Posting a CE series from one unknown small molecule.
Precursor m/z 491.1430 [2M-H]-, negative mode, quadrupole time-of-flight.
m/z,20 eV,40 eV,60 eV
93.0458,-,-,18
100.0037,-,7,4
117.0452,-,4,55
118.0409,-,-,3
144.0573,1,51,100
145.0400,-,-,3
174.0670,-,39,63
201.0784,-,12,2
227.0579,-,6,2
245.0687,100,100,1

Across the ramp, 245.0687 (C11H9N4O3-) is the base peak at the low end and 144.0573 (C8H6N3-) at the high end.
Formula	C11H10N4O3
Smiles	C(NC(=O)c1cnn(-c2cccnc2)c1)C(=O)O
